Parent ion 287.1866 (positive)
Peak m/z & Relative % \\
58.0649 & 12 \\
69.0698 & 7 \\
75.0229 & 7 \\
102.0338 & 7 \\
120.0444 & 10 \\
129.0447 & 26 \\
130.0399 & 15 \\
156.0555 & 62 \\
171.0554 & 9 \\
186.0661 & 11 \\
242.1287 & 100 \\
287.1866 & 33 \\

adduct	[M+H]+
candidate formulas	C16H22N4O (-0.1 ppm), C16H30S2 (+1.5 ppm), C13H23FN4O2 (-4.1 ppm), C11H22F4N4 (+4.4 ppm); 6 CHNOPSFCl formulas within 5 ppm
formula	C16H22N4O
smiles	CC(C)C(CN(C)C)NC(=O)c1nncc2ccccc12
instrument	Orbitrap ID-X, MSn scans merged into one pseudo-MS2
collision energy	NCE 20/30/40/60 merged
